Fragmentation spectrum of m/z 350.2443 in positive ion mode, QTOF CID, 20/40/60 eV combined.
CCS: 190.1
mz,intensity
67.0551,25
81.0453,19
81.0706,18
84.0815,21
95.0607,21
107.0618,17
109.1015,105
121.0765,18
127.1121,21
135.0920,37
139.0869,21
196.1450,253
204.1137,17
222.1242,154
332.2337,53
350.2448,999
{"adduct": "[M+H]+", "candidate_formulas": "C19H31N3O3 (+1.4 ppm), C16H32FN3O4 (-1.9 ppm), C14H32ClN7O (+3.8 ppm), C14H29F2N7O (-9.0 ppm); 16 CHNOPSFCl formulas within 10 ppm", "formula": "C19H31N3O3", "neutral_losses": "H2O (water) to 332.2337", "diagnostic_ions": "84.0815 = tetrahydropyridinium (piperidine type)", "name": "2-(5-{1-[2-(propan-2-yl)oxane-3-carbonyl]piperidin-4-yl}-1H-pyrazol-1-yl)ethan-1-ol", "smiles": "OCCn1nccc1C1CCN(C(=O)C2CCCOC2C(C)C)CC1"}
